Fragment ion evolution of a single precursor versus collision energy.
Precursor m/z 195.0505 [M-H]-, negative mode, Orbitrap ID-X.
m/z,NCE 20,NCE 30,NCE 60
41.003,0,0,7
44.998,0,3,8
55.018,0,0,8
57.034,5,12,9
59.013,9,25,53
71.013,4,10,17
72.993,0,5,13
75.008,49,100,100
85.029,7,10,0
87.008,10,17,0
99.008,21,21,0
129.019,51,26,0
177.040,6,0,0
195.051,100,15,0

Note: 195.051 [C6H11O7-] is the top peak at low CE, replaced by 75.008 [C2H3O3-] once the energy is high.
1. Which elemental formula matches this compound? C6H12O7
2. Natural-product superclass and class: Carbohydrates > Saccharides
3. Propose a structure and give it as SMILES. O=C(O)C(O)C(O)C(O)C(O)CO
4. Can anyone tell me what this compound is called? gluconic acid
5. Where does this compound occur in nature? Escherichia coli, Arabidopsis thaliana, Vicia faba, Penicillium expansum and others
